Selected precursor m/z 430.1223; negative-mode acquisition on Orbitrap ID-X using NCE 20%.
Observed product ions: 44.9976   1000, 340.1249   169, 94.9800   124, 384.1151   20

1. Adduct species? [M+HCOO]-
2. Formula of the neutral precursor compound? C20H17F2N3O3
3. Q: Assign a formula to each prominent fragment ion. 44.9976 CHO2-
4. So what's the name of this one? Sarafloxacin
5. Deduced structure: O=C(O)c1cn(-c2ccc(F)cc2)c2cc(N3CCNCC3)c(F)cc2c1=O
